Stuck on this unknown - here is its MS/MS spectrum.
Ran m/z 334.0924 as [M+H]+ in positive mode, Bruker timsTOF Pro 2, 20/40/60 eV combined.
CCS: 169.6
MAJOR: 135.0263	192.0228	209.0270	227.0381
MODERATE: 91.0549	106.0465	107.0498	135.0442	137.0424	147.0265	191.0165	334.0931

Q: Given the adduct [M+H]+, what is the neutral mass? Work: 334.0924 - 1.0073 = 333.0851 Da.
Elemental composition C14H17F2NO4S (+1.5 ppm, RDBE 6), picked from 72 formulas within 10 ppm.
Peak-by-peak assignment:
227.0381 C10H11O4S+, loss of C4H7F2N
209.0270 C10H9O3S+, loss of C4H9F2NO
191.0165 C10H7O2S+, loss of C4H11F2NO2
137.0424 C8H9S+, loss of C6H9F2NO4
135.0263 C8H7S+, loss of C6H11F2NO4
Candidate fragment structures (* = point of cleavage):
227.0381 *S(=O)(=O)c1cc(C(=O)O)ccc1C(C)C
209.0270 *C(=O)c1ccc(C(C)C)c(S(*)(=O)=O)c1
Verdict: S(=O)(=O)(c1cc(C(=O)O)ccc1C(C)C)N1CC(F)C(F)C1 (formula C14H17F2NO4S).
